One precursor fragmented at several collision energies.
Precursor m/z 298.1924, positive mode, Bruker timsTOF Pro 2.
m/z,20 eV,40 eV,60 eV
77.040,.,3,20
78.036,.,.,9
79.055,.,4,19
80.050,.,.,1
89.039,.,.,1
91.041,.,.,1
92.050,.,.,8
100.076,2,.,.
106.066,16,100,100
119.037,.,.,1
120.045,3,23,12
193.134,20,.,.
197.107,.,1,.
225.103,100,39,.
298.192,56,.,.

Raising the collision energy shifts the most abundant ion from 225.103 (C14H13N2O+) to 106.066 (C7H8N+).
{"adduct": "[M+H]+", "formula": "C18H23N3O", "smiles": "CCN(CC)C(=O)c1ccc(NCc2cccnc2C)cc1"}
